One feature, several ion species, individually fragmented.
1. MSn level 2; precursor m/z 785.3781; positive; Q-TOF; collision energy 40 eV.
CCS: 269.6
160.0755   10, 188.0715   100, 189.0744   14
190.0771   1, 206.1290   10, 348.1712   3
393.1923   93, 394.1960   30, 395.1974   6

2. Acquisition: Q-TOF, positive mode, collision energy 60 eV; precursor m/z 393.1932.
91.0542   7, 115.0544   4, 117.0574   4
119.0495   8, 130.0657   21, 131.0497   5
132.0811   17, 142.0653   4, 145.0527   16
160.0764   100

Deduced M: 392.1854 from 785.3781 as [2M+H]+; 392.1859 from 393.1932 as [M+H]+.
- Neutral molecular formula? C22H24N4O3
- Peak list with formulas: from the [M+H]+ precursor, 160.0764 C10H10NO+; 132.0811 C9H10N+; 130.0657 C9H8N+; 119.0495 C8H7O+; 91.0542 C7H7+
- SMILES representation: NC(=O)CN1CCc2ccc(NC(=O)CN3CCc4ccccc4C3=O)cc2C1
